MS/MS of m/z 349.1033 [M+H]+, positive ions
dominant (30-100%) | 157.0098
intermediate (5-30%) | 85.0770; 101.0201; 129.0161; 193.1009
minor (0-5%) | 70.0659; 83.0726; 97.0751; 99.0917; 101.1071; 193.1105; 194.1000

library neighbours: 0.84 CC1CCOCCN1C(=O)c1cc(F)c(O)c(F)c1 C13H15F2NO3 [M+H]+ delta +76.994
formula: C14H18F2N2O4S
precursor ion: C14H19F2N2O4S+
name: 2-[(2R)-4-(ethanesulfonyl)-2-methylpiperazine-1-carbonyl]-4,6-difluorophenol
smiles: CCS(=O)(=O)N1CCN(C(=O)c2cc(F)cc(F)c2O)C(C)C1
instrument: Bruker timsTOF Pro 2
collision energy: 40 eV
ccs: 169.5
